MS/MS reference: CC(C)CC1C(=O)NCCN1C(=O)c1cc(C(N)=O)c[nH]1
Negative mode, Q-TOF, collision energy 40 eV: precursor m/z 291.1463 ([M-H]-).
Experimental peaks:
```text
* 108.033 -> 999;
* 204.041 -> 764;
* 109.041 -> 550;
* 136.028 -> 461;
* 134.036 -> 352;
* 152.047 -> 349;
* 247.097 -> 285;
* 91.031 -> 100
```
CCS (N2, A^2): 174.1
